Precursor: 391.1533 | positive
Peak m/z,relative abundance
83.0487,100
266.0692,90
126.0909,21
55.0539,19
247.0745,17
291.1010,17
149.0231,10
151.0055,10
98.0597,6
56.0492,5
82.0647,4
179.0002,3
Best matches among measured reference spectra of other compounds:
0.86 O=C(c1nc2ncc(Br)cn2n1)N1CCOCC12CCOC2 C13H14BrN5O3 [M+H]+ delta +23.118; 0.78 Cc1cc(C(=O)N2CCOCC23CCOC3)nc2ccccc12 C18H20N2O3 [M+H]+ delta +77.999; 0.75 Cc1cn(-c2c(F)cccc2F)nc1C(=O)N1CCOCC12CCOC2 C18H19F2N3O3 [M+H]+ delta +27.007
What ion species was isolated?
[M+H]+
Candidate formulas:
C19H23ClN4O3 (+0.4 ppm), C17H25ClF2N4S (+1.0 ppm), C16H32ClFO3S2 (-1.3 ppm), C12H23ClN10OS (-1.4 ppm), C14H26ClF3N4OS (-2.0 ppm); 69 CHNOPSFCl formulas within 5 ppm
Formula:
C19H23ClN4O3
What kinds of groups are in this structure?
amide, benzene ring, morpholine, aryl chloride
Best-matching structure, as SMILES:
C(C)Cc1nc(C(=O)N2CCOCC23CCOC3)nn1-c1ccccc1Cl
MS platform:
Orbitrap ID-X
Energy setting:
NCE 45
